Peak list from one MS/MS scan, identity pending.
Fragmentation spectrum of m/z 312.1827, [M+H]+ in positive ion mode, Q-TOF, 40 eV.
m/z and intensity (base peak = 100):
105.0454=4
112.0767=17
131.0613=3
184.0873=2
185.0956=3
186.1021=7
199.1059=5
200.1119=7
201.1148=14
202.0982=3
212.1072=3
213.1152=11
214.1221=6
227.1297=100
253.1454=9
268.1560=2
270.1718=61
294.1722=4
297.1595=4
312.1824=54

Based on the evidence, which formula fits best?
C17H21N5O
How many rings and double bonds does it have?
10
Output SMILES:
CCc1cc(N2CCN(C(C)=O)CC2)nc(-c2ccncc2)n1
